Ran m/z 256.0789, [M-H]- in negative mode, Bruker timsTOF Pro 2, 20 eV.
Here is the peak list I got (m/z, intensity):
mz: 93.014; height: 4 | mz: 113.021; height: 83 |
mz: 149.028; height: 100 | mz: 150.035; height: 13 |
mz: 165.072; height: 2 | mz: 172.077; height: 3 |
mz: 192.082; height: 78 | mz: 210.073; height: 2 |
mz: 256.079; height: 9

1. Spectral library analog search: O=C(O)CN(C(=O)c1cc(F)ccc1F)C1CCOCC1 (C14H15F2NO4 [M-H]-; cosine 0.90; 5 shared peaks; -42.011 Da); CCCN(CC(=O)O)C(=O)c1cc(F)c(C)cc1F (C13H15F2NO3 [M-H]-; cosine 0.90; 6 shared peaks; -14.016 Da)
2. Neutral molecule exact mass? 257.0863
3. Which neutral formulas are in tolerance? C12H13F2NO3 (-0.7 ppm), C15H12FNO2 (+3.8 ppm), C7H16FN3O4S (+6.3 ppm), C10H13ClFN5 (+7.1 ppm); 19 CHNOPSFCl formulas within 10 ppm
4. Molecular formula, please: C12H13F2NO3
5. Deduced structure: CCCN(CC(=O)O)C(=O)c1cccc(F)c1F
